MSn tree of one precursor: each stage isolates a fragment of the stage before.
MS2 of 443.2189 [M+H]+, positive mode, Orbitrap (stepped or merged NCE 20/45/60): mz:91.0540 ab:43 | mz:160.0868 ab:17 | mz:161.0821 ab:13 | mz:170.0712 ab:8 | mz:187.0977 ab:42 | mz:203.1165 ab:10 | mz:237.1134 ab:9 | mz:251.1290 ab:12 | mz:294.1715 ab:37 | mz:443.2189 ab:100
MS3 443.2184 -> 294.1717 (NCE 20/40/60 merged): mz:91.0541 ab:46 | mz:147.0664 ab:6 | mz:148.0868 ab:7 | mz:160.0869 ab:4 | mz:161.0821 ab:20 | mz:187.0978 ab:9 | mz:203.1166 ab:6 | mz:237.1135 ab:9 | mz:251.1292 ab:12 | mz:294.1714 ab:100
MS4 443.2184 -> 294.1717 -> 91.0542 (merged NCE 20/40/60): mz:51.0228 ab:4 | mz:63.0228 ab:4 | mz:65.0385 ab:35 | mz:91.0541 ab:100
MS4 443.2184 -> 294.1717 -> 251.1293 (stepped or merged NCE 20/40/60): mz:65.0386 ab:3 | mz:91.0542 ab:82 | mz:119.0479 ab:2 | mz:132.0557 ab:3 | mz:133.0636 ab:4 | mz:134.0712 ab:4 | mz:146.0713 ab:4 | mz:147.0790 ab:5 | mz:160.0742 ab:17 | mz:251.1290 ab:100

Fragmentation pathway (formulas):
C25H27N6O2+ -(C8H7NO2)-> C17H20N5+ -(C10H13N5)-> C7H7+
C25H27N6O2+ -(C8H7NO2)-> C17H20N5+ -(C2H5N)-> C15H15N4+
Formula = C25H26N6O2
Class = Benzenoids > Benzene and substituted derivatives
Smiles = COc1ccc(NC(=O)N2CCC3(C2)Nc2cccnc2N=C3NCc2ccccc2)cc1
